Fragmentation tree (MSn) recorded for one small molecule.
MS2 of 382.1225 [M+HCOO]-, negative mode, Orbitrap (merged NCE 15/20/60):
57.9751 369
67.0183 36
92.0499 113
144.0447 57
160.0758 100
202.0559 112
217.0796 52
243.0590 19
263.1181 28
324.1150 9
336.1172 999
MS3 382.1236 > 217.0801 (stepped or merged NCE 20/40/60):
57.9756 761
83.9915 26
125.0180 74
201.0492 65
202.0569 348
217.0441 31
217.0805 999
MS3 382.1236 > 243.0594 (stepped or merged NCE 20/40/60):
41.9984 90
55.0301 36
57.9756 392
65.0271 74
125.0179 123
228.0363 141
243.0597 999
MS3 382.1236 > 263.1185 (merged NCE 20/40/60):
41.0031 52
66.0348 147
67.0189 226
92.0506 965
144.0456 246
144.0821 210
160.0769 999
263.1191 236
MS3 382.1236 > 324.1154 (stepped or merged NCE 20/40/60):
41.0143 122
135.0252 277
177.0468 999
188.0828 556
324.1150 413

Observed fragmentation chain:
C20H20N3O3S- -(C8H7NO3)-> C12H13N2S-
C20H20N3O3S- -(C7H9NO2)-> C13H11N2OS-
C20H20N3O3S- -(C3H5NO2S)-> C17H15N2O-
C20H20N3O3S- -(C2H2O2)-> C18H18N3OS-
{"formula": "C19H19N3OS", "smiles": "C1(c2ccccc2)NC(=S)N(C)C(C)=C1C(=O)Nc1ccccc1"}
